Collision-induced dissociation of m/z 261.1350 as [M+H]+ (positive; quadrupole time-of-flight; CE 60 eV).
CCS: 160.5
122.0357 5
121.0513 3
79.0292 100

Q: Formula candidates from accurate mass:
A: C13H16N4O2 (+1.5 ppm), C13H24OS2 (+3.3 ppm), C12H21ClN2O2 (-5.5 ppm); 11 CHNOPSFCl formulas within 10 ppm
Q: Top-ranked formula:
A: C13H16N4O2
Q: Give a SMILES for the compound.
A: O=c1onc(-c2ncccn2)n1CC1CCCCC1
